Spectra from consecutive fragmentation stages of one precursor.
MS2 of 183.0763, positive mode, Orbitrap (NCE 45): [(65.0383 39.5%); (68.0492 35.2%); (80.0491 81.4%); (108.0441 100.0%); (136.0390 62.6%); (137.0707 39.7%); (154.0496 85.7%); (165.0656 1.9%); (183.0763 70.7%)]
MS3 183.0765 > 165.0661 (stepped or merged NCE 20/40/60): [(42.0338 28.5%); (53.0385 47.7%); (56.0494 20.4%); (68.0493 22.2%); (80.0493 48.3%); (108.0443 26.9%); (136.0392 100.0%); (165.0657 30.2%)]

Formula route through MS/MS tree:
C8H11N2O3+ -(H2O)-> C8H9N2O2+
1. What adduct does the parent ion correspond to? [M+H]+
2. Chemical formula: C8H10N2O3
3. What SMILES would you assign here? Cc1nn(C)c(=O)c(C(=O)O)c1C
